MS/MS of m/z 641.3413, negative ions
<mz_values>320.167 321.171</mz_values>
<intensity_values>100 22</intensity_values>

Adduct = [2M-H]-
Formula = C18H24FNO3
Precursor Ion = C36H47F2N2O6-
Instrument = Bruker timsTOF Pro 2
Collision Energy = stepped 20/40/60 eV
Ccs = 250.2
